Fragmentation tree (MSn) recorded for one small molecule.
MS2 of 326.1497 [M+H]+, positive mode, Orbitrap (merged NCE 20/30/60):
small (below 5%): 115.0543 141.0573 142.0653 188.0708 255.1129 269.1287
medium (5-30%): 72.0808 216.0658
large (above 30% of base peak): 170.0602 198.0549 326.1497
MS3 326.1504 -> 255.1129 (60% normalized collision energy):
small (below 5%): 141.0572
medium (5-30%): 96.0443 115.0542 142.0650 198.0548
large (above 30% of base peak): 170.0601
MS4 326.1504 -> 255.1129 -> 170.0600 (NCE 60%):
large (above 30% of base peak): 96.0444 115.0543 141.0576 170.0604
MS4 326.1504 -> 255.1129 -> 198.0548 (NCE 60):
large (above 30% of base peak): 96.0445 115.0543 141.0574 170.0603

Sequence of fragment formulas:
C18H20N3O3+ -(C3H5NO)-> C15H15N2O2+ -(C4H7NO)-> C11H8NO+
C18H20N3O3+ -(C3H5NO)-> C15H15N2O2+ -(C3H7N)-> C12H8NO2+
{"formula": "C18H19N3O3", "smiles": "CC1CN(C(=O)c2cccc(Oc3ccccn3)c2)CC(=O)N1C"}
